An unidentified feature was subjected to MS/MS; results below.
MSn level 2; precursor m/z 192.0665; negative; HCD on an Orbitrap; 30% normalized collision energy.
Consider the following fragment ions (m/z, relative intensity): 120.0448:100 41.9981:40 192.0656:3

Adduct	[M-H]-
Formula	C10H11NO3
Smiles	O=C(O)CCNC(=O)c1ccccc1
Name	Betamipron
